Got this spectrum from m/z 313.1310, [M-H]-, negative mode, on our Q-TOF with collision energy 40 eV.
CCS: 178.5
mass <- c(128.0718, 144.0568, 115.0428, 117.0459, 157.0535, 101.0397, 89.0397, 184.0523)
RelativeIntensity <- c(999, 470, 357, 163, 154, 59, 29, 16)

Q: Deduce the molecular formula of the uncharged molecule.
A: C16H18N4O3
Q: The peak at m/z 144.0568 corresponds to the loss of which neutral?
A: C8H11NO3
Q: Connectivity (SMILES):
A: CC1(C(=O)O)CCCN1C(=O)Cn1cc(-c2ccccc2)nn1
Q: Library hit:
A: 2-methyl-1-[2-(4-phenyl-1H-1,2,3-triazol-1-yl)acetyl]pyrrolidine-2-carboxylic acid
